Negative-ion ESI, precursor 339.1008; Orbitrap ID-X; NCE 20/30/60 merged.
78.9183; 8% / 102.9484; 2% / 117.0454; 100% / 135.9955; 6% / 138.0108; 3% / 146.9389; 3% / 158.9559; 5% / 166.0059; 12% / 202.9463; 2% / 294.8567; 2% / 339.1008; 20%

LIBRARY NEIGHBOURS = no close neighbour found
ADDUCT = [M-H]-
CANDIDATE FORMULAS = C17H21ClO5 (+1.0 ppm), C14H22ClFO6 (-2.4 ppm), C18H17ClN4O (-3.0 ppm), C10H19Cl2FN8 (-3.8 ppm); 44 CHNOPSFCl formulas within 5 ppm
FORMULA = C18H17ClN4O
SMILES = O=C(NCc1ccc(Cl)cc1)N1CC(n2cnc3ccccc32)C1
